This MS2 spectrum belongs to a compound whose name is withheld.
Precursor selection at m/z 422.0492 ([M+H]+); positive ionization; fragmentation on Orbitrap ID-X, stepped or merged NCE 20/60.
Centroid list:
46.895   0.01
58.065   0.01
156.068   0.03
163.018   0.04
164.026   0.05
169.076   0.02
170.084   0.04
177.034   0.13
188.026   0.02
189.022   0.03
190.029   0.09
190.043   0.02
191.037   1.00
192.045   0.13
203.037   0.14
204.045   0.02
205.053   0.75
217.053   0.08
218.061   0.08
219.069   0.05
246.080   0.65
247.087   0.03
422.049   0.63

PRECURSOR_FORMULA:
C19H18Cl2N3O2S+
Interpreted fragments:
246.080 C13H13ClN3+, 219.069 C12H12ClN2+, 217.053 C12H10ClN2+, 205.053 C11H10ClN2+, 203.037 C11H8ClN2+, 191.037 C10H8ClN2+, 170.084 C11H10N2+, 164.026 C9H7ClN+
Going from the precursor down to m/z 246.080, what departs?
C6H5ClO2S
Elemental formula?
C19H17Cl2N3O2S
In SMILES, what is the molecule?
C1CN(S(=O)(=O)c2ccc(Cl)cc2)CCN1c1ccnc2cc(Cl)ccc12
